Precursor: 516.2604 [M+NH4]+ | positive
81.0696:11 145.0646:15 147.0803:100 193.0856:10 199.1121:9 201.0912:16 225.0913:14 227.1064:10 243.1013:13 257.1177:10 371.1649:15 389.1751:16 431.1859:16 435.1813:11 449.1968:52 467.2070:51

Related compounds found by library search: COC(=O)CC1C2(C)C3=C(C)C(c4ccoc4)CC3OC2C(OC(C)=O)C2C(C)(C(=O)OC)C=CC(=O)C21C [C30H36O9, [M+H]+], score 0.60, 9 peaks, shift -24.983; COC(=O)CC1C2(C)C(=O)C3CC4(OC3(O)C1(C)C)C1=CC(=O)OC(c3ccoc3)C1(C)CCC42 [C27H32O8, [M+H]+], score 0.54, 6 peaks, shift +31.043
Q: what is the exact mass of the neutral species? 498.2254
Possible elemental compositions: C29H36ClFN2S (-1.2 ppm), C19H36F2N6O3S2 (+1.5 ppm), C18H38ClF3N4O4S (+2.3 ppm), C28H34O8 (+2.4 ppm), C20H37Cl2FN6O3 (-4.5 ppm); 131 CHNOPSFCl formulas within 5 ppm
Determine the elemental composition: C28H34O8
Can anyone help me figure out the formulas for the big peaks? 467.2070 C27H31O7+; 449.1968 C27H29O6+; 431.1859 C27H27O5+; 389.1751 C25H25O4+; 371.1649 C25H23O3+; 201.0912 C13H13O2+; 147.0803 C10H11O+; 145.0646 C10H9O+
Natural-product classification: Terpenoids; Triterpenoids; Limonoids
Compound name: Deacetylnimbin
2D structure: COC(=O)CC1C2(C)C3=C(C)C(c4ccoc4)CC3OC2C(O)C2C(C)(C(=O)OC)C=CC(=O)C21C
Which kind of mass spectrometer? Orbitrap ID-X
Energy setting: 30% (normalized)
